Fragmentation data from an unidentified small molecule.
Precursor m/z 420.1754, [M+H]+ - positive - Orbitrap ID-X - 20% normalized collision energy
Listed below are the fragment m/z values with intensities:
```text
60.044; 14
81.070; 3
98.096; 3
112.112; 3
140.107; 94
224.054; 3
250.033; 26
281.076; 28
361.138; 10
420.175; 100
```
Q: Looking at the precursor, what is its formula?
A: C21H27FN3O3S+
Q: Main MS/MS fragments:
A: 361.138 C19H22FN2O2S+; 250.033 C12H9FNO2S+; 140.107 C8H14NO+; 98.096 C6H12N+; 60.044 C2H6NO+
Q: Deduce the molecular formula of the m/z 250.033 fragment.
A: C12H9FNO2S+
Q: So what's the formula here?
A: C21H26FN3O3S
Q: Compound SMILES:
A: COc1ccc(-c2nc(C)c(C(=O)N(C)C3CCC(NC(C)=O)CC3)s2)c(F)c1
